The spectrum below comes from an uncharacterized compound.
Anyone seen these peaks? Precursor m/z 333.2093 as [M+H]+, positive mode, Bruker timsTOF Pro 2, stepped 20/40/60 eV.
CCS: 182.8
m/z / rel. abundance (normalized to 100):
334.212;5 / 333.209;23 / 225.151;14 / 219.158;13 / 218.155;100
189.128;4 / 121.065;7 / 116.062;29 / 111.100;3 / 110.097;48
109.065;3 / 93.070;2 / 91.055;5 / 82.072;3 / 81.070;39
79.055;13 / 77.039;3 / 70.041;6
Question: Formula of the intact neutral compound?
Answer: C18H25FN4O
Question: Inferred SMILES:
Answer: FCCn1ncnc1CNC1CCCCC1Oc1cccc(C)c1
